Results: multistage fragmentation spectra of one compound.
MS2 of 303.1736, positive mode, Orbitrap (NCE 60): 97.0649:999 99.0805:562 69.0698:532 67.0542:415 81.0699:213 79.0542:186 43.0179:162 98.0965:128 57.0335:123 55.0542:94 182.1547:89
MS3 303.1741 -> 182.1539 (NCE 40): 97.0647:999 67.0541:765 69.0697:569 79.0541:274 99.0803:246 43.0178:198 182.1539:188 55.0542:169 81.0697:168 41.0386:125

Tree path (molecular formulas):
C14H27N2O3S+ -(C3H7NO2S)-> C11H20NO+
Question: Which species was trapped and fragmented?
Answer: [M+H]+
Question: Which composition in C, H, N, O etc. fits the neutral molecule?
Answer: C14H26N2O3S
Question: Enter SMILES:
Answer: O=S(=O)(NC1CCN(CC2CCOCC2)CC1)C1CC1
Question: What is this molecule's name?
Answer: N-{1-[(oxan-4-yl)methyl]piperidin-4-yl}cyclopropanesulfonamide
